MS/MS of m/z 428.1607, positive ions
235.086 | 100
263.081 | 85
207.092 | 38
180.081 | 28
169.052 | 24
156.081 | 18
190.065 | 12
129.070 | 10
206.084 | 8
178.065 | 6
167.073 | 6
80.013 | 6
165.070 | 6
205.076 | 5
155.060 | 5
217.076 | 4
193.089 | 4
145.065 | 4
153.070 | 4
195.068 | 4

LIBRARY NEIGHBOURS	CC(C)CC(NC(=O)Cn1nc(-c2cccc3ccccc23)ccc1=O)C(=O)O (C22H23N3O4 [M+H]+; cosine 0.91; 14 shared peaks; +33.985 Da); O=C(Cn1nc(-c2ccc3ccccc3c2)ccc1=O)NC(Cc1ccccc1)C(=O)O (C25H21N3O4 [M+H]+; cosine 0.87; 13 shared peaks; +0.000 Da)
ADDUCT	[M+H]+
NEUTRAL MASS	427.1532
CANDIDATE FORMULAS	C25H21N3O4 (+0.5 ppm), C13H27ClF4N5O2P (+1.7 ppm), C15H30N3O7PS (-1.8 ppm); 90 CHNOPSFCl formulas within 5 ppm
FORMULA	C25H21N3O4
FRAGMENTS	263.081 C16H11N2O2+, 235.086 C15H11N2O+, 207.092 C14H11N2+
SMILES	O=C(Cn1nc(-c2cccc3ccccc23)ccc1=O)NC(Cc1ccccc1)C(=O)O
INSTRUMENT	Orbitrap ID-X, MSn scans merged into one pseudo-MS2
COLLISION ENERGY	stepped or merged NCE 15/20/40/60
